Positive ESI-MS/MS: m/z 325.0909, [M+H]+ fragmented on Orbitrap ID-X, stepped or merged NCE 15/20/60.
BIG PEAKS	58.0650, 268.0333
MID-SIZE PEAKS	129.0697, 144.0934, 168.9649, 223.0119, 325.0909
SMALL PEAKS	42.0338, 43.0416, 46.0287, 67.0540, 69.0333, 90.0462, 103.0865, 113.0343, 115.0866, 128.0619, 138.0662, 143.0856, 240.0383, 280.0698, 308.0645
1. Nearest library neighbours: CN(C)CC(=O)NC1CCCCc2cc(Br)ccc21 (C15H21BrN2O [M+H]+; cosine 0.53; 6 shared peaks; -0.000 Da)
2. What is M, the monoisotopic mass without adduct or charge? 324.0837
3. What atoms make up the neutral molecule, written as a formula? C15H21BrN2O
4. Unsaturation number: 6
5. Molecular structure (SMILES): CC(C)(N)C(=O)NCC1(Cc2cccc(Br)c2)CC1
